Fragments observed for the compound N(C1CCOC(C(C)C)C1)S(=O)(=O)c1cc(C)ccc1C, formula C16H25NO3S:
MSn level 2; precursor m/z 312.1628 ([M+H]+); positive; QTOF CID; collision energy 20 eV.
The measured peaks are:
above 30% of base peak: [109.102 [C8H13+]]
5-30%: [67.054 [C5H7+]; 83.086 [C6H11+]; 127.112 [C8H15O+]; 312.163 [C16H26NO3S+]]
below 5%: [71.049 [C4H7O+]; 169.033 [C8H9O2S+]; 186.060 [C8H12NO2S+]]
